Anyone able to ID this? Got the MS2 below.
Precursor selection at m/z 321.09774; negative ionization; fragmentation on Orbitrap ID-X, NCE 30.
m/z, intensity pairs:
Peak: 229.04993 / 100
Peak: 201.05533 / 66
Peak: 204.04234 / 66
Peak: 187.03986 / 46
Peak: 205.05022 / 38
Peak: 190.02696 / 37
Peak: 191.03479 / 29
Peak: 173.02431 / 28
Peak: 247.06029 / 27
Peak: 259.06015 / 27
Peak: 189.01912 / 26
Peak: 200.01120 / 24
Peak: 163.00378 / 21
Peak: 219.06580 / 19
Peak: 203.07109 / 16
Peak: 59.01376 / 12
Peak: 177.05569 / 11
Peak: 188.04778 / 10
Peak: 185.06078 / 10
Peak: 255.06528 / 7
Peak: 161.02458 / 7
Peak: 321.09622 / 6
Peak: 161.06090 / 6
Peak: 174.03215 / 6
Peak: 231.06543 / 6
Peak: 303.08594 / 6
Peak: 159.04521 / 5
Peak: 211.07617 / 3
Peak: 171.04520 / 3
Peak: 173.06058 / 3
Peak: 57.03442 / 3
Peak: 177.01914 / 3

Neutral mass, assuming [M-H]-: 321.09774 + 1.0073 = 322.1050 Da.
5 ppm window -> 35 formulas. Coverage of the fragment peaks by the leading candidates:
C16H18O7 -0.7 ppm, 99%
C9H18N6O5S -2.9 ppm, 85%
C9H15FN6O6 +4.1 ppm, 94%
C7H17F3N6O3S +4.7 ppm, 92%
Fragment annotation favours C16H18O7, with a -0.7 ppm error and RDBE of 8.
Fragments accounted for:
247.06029 C13H11O5-, loss of C3H6O2 (methyl acetate or propionic acid)
229.04993 C13H9O4-, loss of C3H8O3
205.05022 C11H9O4-, loss of C5H8O3
204.04234 C11H8O4-, loss of C5H9O3
201.05533 C12H9O3-, loss of C4H8O4
191.03479 C10H7O4-, loss of C6H10O3
190.02696 C10H6O4-, loss of C6H11O3
187.03986 C11H7O3-, loss of C5H10O4
173.02431 C10H5O3-, loss of C6H12O4
Annotation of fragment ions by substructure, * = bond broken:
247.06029 *CC1(O)C(=O)c2cccc(O)c2C(=O)C1(O)C(*)C
How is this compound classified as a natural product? Polyketides / Naphthalenes / Naphthoquinones
Found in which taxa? Streptomyces hebeiensis
Annotation: CC1OC(CCO)CC2(O)C(=O)c3cccc(O)c3C(=O)C12O, C16H18O7
